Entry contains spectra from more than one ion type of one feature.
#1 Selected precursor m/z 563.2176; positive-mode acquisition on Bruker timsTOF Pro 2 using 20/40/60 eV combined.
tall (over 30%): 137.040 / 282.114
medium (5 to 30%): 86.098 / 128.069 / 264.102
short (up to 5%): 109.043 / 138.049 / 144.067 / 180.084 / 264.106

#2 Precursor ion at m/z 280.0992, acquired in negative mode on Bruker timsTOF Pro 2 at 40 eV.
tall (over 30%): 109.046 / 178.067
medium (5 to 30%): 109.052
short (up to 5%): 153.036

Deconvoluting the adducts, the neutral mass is 281.1052 from 563.2176 as [2M+H]+, 281.1065 from 280.0992 as [M-H]-.
formula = C14H16FNO4
fragments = from the [2M+H]+ precursor, 282.114 C14H17FNO4+, 137.040 C8H6FO+, 128.069 C6H10NO2+, 86.098 C5H12N+
smiles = Cc1cc(C(=O)N2CCOCC2CC(=O)O)ccc1F
